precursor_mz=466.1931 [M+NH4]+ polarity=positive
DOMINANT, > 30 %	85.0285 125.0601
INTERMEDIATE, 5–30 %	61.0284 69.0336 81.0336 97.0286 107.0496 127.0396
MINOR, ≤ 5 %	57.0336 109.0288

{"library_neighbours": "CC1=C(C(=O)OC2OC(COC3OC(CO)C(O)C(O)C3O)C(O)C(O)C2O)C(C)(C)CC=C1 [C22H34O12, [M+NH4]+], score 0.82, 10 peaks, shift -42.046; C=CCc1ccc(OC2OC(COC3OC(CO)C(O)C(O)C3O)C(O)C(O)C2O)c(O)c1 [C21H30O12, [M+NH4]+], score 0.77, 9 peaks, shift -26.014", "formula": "C19H28O12", "class": "Organic oxygen compounds > Organooxygen compounds", "smiles": "Cc1cc(O)cc(OC2OC(COC3OC(CO)C(O)C(O)C3O)C(O)C(O)C2O)c1", "name": "Orcinol gentiobioside", "main_genus": "Curculigo", "instrument": "Orbitrap ID-X", "collision_energy": "60% (normalized)"}
